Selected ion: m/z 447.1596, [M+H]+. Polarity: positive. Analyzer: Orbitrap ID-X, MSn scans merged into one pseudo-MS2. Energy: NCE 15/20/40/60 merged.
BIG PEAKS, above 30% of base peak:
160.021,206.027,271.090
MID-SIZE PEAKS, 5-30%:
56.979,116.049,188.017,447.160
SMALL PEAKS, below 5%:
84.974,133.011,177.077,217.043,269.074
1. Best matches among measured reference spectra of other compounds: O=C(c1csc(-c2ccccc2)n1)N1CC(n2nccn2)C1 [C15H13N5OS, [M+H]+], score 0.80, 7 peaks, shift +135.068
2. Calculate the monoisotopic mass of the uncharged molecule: 446.1525
3. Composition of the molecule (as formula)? C23H22N6O2S
4. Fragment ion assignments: 271.090 C15H15N2OS+; 217.043 C11H9N2OS+; 188.017 C10H6NOS+; 177.077 C8H9N4O+; 160.021 C9H6NS+
5. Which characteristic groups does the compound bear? amide; benzene ring; piperidine; pyrazole; thiazole; pyrimidine
6. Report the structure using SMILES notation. n1cc(-c2cnc(OC3CCN(C(=O)c4nc(-c5ccccc5)cs4)CC3)nc2)cn1C
